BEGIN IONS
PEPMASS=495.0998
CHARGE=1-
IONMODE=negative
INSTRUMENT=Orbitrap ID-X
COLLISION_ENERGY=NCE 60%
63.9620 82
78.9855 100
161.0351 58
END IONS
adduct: [M+Cl]-
neutral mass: 460.1304
candidate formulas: C22H24N2O7S (-0.1 ppm), C19H28ClF3O5S (+1.3 ppm), C13H24ClF2N8O4P (-2.3 ppm), C13H23F2N6O8P (+4.6 ppm); 170 CHNOPSFCl formulas within 5 ppm
formula: C22H24N2O7S
fragments: 161.0351 C8H5N2O2-; 78.9855 CH3O2S-; 63.9620 O2S-
class: Isoindolines
groups: amide; imide; sulfone; methoxy; benzene ring
name: Apremilast
smiles: CCOc1cc(C(CS(C)(=O)=O)N2C(=O)c3cccc(NC(C)=O)c3C2=O)ccc1OC
